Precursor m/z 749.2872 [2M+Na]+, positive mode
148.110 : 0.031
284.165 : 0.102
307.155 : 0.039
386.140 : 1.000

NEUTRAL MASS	363.1504
FORMULA	C19H25NO4S
RDBE	8
SMILES	C1C(C)CCCC(C)N1C(=O)c1oc2ccccc2c1CS(C)(=O)=O
INSTRUMENT	Bruker timsTOF Pro 2
COLLISION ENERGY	60 eV
CCS	260.9
